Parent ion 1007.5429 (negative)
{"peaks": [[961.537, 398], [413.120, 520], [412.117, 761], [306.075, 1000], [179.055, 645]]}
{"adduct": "[M+HCOO]-", "formula": "C48H82O19", "class": "Steroids and steroid derivatives", "name": "Mogroside III A1", "smiles": "C1(O)C(O)C(CO)OC(OC2C(OC(CCC(C)C3CCC4(C)C5CC=C6C(CCC(O)C6(C)C)C5(C)C(O)CC34C)C(C)(C)O)OC(COC3OC(CO)C(O)C(O)C3O)C(O)C2O)C1O", "instrument": "Orbitrap ID-X", "collision_energy": "NCE 20%"}
